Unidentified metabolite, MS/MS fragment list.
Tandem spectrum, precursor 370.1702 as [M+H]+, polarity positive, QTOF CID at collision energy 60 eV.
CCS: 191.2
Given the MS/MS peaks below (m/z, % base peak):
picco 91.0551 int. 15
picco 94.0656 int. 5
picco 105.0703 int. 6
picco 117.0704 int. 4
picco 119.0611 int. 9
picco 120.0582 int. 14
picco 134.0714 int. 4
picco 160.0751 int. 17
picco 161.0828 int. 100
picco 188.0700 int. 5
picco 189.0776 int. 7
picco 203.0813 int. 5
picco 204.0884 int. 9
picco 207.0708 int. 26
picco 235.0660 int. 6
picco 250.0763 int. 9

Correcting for [M+H]+, the parent compound comes out at 370.1702 - 1.0073 = 369.1629 Da.
formula_candidates=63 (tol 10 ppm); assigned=C19H23N5OS; error=+1.6 ppm; rdbe=11
Subformula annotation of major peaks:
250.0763 C10H12N5OS+, loss of C9H12
235.0660 C10H11N4OS+, loss of C9H13N
207.0708 C9H11N4S+, loss of C10H13NO
204.0884 C9H10N5O+, loss of C10H14S
189.0776 C9H9N4O+, loss of C10H15NS
161.0828 C8H9N4+, loss of C11H15NOS
160.0751 C10H10NO+, loss of C9H14N4S
105.0703 C8H9+, loss of C11H15N5OS
91.0551 C7H7+, loss of C12H17N5OS; benzyl/tropylium
Fragment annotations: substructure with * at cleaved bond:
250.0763 *NC(=O)Cc1c(C)nc2nc(SC)nn2c1C
235.0660 *C(=O)Cc1c(C)nc2nc(SC)nn2c1C
207.0708 *Cc1c(C)nc2nc(SC)nn2c1C
204.0884 *NC(=O)Cc1c(C)nc2nc(*)nn2c1C
Best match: c1cccc(C(C)CNC(=O)Cc2c(C)nc3nc(SC)nn3c2C)c1 [C19H23N5OS]
